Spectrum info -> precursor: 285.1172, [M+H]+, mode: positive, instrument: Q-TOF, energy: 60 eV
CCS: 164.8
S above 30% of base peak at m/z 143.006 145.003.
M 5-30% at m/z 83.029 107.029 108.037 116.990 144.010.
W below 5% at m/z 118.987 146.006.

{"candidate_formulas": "C14H18ClFN2O (+2.7 ppm), C14H21ClN2S (-5.2 ppm), C9H18F2N4O2S (-6.8 ppm), C17H14F2N2 (-9.1 ppm), C11H18F2O6 (+9.8 ppm); 30 CHNOPSFCl formulas within 10 ppm", "formula": "C14H18ClFN2O", "fragments": "143.006 C7H5ClF+; 108.037 C7H5F+; 107.029 C7H4F+", "smiles": "CNC(=O)C1CCCC1NCc1ccc(Cl)cc1F"}
